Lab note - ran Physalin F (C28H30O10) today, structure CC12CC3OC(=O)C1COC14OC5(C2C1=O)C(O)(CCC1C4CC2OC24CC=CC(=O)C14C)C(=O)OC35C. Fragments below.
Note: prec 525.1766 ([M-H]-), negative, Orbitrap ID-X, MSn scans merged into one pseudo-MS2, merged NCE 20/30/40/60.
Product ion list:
81.0345 | 24
135.0450 | 100
149.0971 | 67
193.0868 | 47
246.0597 | 16
497.1821 | 28
